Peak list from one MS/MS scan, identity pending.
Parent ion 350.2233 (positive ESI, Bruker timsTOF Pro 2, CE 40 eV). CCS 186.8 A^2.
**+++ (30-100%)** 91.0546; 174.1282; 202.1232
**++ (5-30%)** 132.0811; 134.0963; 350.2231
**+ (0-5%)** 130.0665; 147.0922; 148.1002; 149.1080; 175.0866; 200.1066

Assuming [M+H]+, subtracting the adduct gives 350.2233 - 1.0073 = 349.2160 Da for the neutral.
Accurate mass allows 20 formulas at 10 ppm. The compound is C22H27N3O (+1.7 ppm, 11 rings plus double bonds).
Assigned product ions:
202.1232 C13H16NO+, loss of C9H12N2
174.1282 C12H16N+, loss of C10H12N2O
149.1080 C9H13N2+, loss of C13H15NO
147.0922 C9H11N2+, loss of C13H17NO
134.0963 C9H12N+, loss of C13H16N2O
132.0811 C9H10N+, loss of C13H18N2O
91.0546 C7H7+, loss of C15H21N3O; benzyl/tropylium
Interpreted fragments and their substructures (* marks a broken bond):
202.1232 *C(=O)C1CCCN(Cc2ccccc2)C1
174.1282 *C1CCCN(Cc2ccccc2)C1
149.1080 *N1CCCC1c1ccncc1
147.0922 *N1CCCC1c1ccncc1
Structure: O=C(C1CCCN(Cc2ccccc2)C1)N1CCCC1c1ccncc1 (C22H27N3O).
